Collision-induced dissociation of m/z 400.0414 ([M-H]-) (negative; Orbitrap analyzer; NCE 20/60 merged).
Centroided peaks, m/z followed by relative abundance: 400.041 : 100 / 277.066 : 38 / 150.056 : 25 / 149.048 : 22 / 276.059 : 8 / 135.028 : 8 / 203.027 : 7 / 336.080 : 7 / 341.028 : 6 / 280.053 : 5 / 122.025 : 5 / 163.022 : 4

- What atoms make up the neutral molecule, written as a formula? C20H16ClNO4S
- Candidate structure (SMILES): c1cc(-c2ccc(Cl)cc2)ccc1S(=O)(=O)Nc1ccc(C(=O)OC)cc1
